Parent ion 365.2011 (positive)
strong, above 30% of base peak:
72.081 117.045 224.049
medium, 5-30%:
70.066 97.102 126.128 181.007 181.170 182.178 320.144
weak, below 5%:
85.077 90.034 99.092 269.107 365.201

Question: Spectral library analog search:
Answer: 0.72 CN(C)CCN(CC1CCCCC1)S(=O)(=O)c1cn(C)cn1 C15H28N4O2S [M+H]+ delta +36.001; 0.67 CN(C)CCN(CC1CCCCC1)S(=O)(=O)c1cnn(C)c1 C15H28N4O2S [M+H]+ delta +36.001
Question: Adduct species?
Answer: [M+H]+
Question: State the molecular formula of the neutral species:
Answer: C18H28N4O2S
Question: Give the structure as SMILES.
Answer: Cc1ncc(S(=O)(=O)N(CCN(C)C)CC2CCCCC2)cc1C#N
Question: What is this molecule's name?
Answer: 5-cyano-N-(cyclohexylmethyl)-N-[2-(dimethylamino)ethyl]-6-methylpyridine-3-sulfonamide
Question: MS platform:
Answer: Bruker timsTOF Pro 2
Question: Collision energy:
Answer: 40 eV
Question: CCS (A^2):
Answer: 193.0
